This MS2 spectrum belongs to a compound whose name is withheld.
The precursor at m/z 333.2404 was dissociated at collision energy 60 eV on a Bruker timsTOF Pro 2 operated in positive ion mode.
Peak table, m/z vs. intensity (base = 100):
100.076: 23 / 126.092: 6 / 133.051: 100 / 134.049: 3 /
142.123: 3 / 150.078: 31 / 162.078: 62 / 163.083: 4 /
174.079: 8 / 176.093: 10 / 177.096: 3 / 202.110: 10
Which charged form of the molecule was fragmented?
[M+H]+
Which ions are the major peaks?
202.110 C10H12N5+, 176.093 C8H10N5+, 174.079 C8H8N5+, 162.078 C7H8N5+, 150.078 C6H8N5+, 142.123 C8H16NO+, 133.051 C6H5N4+, 100.076 C5H10NO+
m/z 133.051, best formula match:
C6H5N4+
Do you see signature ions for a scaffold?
100.076 = methylene-morpholinium
Give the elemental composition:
C17H28N6O
Q: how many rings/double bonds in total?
7
Notes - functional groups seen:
tertiary amine; aniline nitrogen; morpholine; pyrazole; pyrimidine
Output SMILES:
CCC(CC)C(CNc1ncnc2c1cnn2C)N1CCOCC1
Library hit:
N-[3-ethyl-2-(morpholin-4-yl)pentyl]-1-methyl-1H-pyrazolo[3,4-d]pyrimidin-4-amine
